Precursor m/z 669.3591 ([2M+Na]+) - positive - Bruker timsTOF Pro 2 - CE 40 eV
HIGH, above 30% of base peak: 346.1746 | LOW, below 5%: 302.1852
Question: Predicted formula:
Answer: C16H25N3O4
Question: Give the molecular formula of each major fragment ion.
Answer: 346.1746 C16H25N3NaO4+
Question: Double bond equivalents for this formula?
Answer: 6
